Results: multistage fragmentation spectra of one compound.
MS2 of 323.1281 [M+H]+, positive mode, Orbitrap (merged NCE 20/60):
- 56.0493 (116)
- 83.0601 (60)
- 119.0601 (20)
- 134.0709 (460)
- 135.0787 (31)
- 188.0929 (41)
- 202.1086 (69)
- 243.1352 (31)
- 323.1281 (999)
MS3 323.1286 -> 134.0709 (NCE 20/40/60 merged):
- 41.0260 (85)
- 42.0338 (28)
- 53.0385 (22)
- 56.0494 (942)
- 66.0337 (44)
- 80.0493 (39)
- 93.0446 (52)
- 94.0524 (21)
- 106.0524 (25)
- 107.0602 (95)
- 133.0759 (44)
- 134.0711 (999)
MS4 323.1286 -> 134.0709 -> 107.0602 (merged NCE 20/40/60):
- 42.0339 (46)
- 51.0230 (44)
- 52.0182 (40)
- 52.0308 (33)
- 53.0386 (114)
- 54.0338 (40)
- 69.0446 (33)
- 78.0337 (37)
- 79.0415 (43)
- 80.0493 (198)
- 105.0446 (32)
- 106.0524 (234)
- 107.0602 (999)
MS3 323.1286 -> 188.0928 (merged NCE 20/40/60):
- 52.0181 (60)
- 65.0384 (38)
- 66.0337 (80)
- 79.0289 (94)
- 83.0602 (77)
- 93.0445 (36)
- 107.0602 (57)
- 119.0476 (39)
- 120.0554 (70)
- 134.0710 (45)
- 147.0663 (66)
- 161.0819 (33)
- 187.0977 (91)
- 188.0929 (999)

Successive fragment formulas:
C13H19N6O2S+ -(C6H11N3O2S)-> C7H8N3+ -(CHN)-> C6H7N2+
C13H19N6O2S+ -(C4H9NO2S)-> C9H10N5+
Question: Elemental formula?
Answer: C13H18N6O2S
Question: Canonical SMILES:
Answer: Cc1nccn1-c1ccc(N2CCN(S(C)(=O)=O)CC2)nn1
